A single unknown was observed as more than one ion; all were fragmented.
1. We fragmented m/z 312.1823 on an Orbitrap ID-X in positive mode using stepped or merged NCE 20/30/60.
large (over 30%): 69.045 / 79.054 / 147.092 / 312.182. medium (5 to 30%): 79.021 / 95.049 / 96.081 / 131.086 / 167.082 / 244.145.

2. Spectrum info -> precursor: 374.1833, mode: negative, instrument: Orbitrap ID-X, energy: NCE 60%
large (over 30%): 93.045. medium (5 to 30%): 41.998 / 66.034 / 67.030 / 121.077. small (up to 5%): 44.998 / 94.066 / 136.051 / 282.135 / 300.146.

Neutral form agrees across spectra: 329.1856 from 312.1823 as [M+H-H2O]+, 329.1851 from 374.1833 as [M+HCOO]-.
formula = C17H23N5O2
fragments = from the [M+H-H2O]+ precursor, 147.092 C9H11N2+; 96.081 C6H10N+; 95.049 C6H7O+; 79.054 C6H7+; 69.045 C3H5N2+
smiles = O=C(NC1CC(Cn2cccn2)CC1O)c1[nH]ncc1C1CCC1
